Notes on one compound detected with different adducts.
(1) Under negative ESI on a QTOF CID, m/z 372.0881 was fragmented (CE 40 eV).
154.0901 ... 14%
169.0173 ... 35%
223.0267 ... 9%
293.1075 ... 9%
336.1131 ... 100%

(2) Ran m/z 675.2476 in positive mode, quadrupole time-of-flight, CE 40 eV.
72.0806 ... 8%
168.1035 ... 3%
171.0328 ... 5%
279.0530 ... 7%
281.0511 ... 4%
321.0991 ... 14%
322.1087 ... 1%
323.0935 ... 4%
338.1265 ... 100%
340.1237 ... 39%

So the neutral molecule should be 337.1187 from 372.0881 as [M+Cl]-; 337.1202 from 675.2476 as [2M+H]+.
1. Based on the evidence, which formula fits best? C16H20ClN3O3
2. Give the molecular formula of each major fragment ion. from the [2M+H]+ precursor, 338.1265 C16H21ClN3O3+; 279.0530 C13H12ClN2O3+; 171.0328 C7H8ClN2O+; 168.1035 C9H14NO2+; 72.0806 C4H10N+
3. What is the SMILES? CC(C)N1CC(C(=O)Nc2ccc(C(N)=O)c(Cl)c2)CCC1=O
